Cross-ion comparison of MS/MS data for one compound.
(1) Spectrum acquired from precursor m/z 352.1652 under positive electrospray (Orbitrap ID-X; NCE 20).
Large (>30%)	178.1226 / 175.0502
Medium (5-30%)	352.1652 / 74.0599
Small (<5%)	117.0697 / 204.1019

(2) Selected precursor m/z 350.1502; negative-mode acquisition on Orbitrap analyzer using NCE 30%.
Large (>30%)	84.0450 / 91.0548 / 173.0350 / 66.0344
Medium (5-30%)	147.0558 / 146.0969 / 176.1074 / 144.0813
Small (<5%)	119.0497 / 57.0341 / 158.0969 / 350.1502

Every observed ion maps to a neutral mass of 351.1579 from 352.1652 as [M+H]+, 351.1575 from 350.1502 as [M-H]-.
{"formula": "C20H21N3O3", "fragments": "from the [M-H]- precursor, 173.0350 C9H5N2O2-; 147.0558 C8H7N2O-; 91.0548 C7H7-; 84.0450 C4H6NO-; 66.0344 C4H4N-", "smiles": "Cc1nc2cc(NC(=O)N3CCOC(Cc4ccccc4)C3)ccc2o1"}
